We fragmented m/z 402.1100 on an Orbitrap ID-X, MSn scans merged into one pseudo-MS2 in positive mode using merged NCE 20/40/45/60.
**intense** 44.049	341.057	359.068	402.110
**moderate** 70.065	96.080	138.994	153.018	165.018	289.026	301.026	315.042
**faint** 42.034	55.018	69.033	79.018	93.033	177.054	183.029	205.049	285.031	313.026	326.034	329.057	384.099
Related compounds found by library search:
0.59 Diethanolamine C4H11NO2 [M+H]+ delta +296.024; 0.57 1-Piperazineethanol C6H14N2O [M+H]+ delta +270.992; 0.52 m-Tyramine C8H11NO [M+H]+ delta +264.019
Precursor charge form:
[M+H]+
Molecular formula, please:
C21H20ClNO5
Can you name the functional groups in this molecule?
phenol, alcohol, tertiary amine, benzene ring, pyrrolidine, aryl chloride
Resolved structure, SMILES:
CN1CCC(c2c(O)cc(O)c3c(=O)cc(-c4ccccc4Cl)oc23)C1CO
Identity:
riviciclib
